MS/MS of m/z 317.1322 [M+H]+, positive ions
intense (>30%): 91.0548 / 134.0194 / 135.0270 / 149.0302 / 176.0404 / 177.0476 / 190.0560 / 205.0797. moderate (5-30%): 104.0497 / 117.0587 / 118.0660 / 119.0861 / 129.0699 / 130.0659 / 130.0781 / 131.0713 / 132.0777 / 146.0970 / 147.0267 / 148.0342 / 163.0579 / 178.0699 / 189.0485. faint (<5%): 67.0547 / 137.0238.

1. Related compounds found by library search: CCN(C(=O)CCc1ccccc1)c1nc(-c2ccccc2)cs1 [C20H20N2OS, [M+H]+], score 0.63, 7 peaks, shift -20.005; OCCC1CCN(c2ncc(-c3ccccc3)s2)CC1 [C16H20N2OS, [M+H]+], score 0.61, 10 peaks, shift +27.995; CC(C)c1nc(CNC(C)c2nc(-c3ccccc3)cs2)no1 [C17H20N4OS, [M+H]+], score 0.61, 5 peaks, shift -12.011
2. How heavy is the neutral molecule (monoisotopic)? 316.1245
3. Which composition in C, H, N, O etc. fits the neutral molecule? C17H20N2O2S
4. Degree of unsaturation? 9
5. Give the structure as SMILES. CCc1ccc(-c2csc(NC(=O)C3CCOCC3)n2)cc1
6. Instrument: Bruker timsTOF Pro 2
7. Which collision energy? 60 eV
8. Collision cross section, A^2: 180.0
